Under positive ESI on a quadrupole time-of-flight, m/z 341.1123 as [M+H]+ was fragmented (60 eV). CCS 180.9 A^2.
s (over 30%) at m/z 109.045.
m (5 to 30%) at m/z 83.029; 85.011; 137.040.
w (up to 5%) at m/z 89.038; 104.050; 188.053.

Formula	C19H17FN2OS
Smiles	Cc1cc(F)cc(C(=O)NCCc2csc(-c3ccccc3)n2)c1
